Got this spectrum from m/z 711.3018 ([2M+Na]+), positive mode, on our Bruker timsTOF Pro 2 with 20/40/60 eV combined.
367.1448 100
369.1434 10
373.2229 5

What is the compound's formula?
C19H24N2O2S
